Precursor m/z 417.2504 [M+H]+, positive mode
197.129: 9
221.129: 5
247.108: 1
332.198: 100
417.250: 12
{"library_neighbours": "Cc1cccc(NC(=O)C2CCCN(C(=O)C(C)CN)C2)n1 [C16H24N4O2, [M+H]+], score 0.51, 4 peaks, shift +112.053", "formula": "C22H32N4O4", "precursor_ion": "C22H33N4O4+", "name": "N3-{3-[2-oxo-2-(pyrrolidin-1-yl)ethoxy]phenyl}-N1-(propan-2-yl)piperidine-1,3-dicarboxamide", "smiles": "CC(C)NC(=O)N1CCCC(C(=O)Nc2cccc(OCC(=O)N3CCCC3)c2)C1", "instrument": "Bruker timsTOF Pro 2", "collision_energy": "20 eV", "ccs": "198.1"}
